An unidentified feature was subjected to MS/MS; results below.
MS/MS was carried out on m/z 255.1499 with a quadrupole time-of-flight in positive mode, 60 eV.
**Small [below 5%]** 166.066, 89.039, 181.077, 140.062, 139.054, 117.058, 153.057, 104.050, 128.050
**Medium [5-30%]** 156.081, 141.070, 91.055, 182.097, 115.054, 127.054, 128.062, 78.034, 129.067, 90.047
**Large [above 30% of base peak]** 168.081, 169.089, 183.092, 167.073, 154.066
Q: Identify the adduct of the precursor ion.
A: [M+H]+
Q: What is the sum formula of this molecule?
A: C16H18N2O
Q: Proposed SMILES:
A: CC(C)C(=O)NCc1ccc(-c2cccnc2)cc1
